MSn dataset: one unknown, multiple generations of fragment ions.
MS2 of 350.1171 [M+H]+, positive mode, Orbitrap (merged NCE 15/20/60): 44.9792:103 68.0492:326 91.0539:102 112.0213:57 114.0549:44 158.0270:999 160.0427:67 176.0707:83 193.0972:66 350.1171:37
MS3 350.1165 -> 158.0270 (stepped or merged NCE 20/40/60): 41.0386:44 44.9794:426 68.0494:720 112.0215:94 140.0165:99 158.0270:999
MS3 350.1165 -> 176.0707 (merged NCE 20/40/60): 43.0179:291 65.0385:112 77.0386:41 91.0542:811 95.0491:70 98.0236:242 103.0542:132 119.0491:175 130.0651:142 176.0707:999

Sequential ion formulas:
C16H20N3O4S+ -(C10H12N2O2)-> C6H8NO2S+
C16H20N3O4S+ -(C6H10N2O2S)-> C10H10NO2+
Formula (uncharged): C16H19N3O4S
Chemical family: Organic acids and derivatives > Carboxylic acids and derivatives > Amino acids, peptides, and analogues
Deduced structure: CC1=C(C(=O)O)N2C(=O)C(NC(=O)C(N)C3=CCC=CC3)C2SC1
Name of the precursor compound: cephradine
